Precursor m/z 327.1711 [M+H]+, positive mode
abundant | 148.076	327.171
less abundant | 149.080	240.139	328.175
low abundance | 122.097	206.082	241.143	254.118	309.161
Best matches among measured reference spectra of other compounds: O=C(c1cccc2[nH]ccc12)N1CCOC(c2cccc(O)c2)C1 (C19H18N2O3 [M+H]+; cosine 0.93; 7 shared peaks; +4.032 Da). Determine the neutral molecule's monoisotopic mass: 326.1630. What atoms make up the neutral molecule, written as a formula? C19H22N2O3. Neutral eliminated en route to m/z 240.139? C3H5NO2. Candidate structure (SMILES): c1(O)cccc(C2CN(C(=O)c3ccc(N(C)C)cc3)CCO2)c1. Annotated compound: 3-{4-[4-(dimethylamino)benzoyl]morpholin-2-yl}phenol. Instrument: Bruker timsTOF Pro 2. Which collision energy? 20 eV. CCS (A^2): 182.2.
